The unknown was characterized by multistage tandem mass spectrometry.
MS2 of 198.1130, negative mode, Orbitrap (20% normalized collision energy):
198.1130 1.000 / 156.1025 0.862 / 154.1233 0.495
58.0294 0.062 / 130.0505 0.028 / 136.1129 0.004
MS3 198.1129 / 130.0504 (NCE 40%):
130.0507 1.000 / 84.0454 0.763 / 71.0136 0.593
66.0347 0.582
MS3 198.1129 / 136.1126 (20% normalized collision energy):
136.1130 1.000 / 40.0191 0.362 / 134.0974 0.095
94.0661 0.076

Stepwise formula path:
C10H16NO3-, minus C5H8 gives C5H8NO3-
C10H16NO3-, minus CH2O3 gives C9H14N-
adduct: [M-H]-
formula: C10H17NO3
class: Organic acids and derivatives > Carboxylic acids and derivatives
smiles: CC(=O)NC1(C(=O)O)CCC(C)CC1
name: 1-acetamido-4-methylcyclohexane-1-carboxylic acid
